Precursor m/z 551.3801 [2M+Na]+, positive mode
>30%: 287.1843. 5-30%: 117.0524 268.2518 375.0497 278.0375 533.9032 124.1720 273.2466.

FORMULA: C14H24N4O
FRAGMENTS: 287.1843 C14H24N4NaO+
INSTRUMENT: Bruker timsTOF Pro 2
COLLISION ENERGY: 20/40/60 eV combined
CCS: 239.1
